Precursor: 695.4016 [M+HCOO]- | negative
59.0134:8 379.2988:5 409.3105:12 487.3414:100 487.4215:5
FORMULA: C36H58O10
PRECURSOR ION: C37H59O12-
FRAGMENTS: 487.3414 C30H47O5-; 409.3105 C28H41O2-; 59.0134 C2H3O2-
RDBE: 8
SMILES: CC1(C)CCC2(C(=O)OC3OC(CO)C(O)C(O)C3O)CCC3(C)C(=CCC4C5(C)CC(O)C(O)C(C)(CO)C5CCC43C)C2C1
NAME: Arjunglucoside II
INSTRUMENT: Orbitrap ID-X
COLLISION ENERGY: NCE 60
